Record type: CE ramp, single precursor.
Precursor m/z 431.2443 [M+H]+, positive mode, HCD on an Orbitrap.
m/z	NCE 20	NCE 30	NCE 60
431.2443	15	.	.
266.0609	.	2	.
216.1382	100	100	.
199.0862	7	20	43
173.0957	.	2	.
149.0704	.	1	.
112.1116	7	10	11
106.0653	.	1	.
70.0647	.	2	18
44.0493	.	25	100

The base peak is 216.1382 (C14H18NO+) when the collision energy is low and 44.0493 (C2H6N+) when it is high.
1. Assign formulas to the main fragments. 216.1382 C14H18NO+; 199.0862 C12H11N2O+; 112.1116 C7H14N+; 70.0647 C4H8N+; 44.0493 C2H6N+
2. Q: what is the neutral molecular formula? C26H30N4O2
3. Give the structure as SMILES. Cc1ccccc1-n1ncc(C(=O)NC2CC3(CCN(C)CC3)Oc3ccccc32)c1C
